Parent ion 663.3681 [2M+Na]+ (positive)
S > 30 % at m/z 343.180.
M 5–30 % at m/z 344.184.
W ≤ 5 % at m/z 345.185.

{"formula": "C18H25FN2O2", "precursor_ion": "C36H50F2N4NaO4+", "instrument": "Bruker timsTOF Pro 2", "collision_energy": "40 eV", "ccs": "245.4"}
